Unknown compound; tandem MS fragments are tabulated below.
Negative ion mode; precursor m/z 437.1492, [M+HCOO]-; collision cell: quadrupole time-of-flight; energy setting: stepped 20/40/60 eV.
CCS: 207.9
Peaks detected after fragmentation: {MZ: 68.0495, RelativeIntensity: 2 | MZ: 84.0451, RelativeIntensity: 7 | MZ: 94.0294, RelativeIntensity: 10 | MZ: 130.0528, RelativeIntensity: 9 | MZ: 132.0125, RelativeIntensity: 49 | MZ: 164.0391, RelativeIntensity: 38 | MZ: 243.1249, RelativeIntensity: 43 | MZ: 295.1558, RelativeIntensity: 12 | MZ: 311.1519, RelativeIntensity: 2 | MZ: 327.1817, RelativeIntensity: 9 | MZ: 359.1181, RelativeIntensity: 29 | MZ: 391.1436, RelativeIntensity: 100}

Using [M+HCOO]-, the arithmetic 437.1492 - 44.9982 gives 392.1510 Da for M.
Accurate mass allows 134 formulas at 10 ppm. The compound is C18H24N4O4S (-2.1 ppm, 9 rings plus double bonds).
Identify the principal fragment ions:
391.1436 C18H23N4O4S-, loss of formic acid from the adduct (CH2O2)
359.1181 C17H19N4O3S-, loss of C2H6O3
295.1558 C17H19N4O-, loss of C2H6O5S
243.1249 C13H15N4O-, loss of C6H10O5S
164.0391 C5H10NO3S-, loss of C14H15N3O3
132.0125 C4H6NO2S-, loss of C15H19N3O4
94.0294 C5H4NO-, loss of C14H21N3O5S
Substructure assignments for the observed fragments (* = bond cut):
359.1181 *C1CS(=O)(=O)CC1NC(=O)Nc1cnn(-c2ccccc2)c1C(C)C
243.1249 *NC(=O)Nc1cnn(-c2ccccc2)c1C(C)C
164.0391 *NC1CS(=O)(=O)CC1OC
132.0125 *NC1CS(=O)(=O)CC1*
Confirmed: COC1CS(=O)(=O)CC1NC(=O)Nc1cnn(-c2ccccc2)c1C(C)C (C18H24N4O4S).
